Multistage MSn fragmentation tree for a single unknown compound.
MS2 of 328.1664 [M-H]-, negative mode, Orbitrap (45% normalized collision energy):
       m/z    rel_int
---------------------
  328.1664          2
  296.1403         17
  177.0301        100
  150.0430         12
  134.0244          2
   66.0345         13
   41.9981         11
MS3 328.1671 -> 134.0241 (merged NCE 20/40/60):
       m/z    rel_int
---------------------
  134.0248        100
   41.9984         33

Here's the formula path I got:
C18H22N3O3- -(C11H18N2O)-> C7H4NO2-
1. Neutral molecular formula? C18H23N3O3
2. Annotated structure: COc1ccc(C(N)=O)cc1NC(=O)C(CC(C)C)n1cccc1
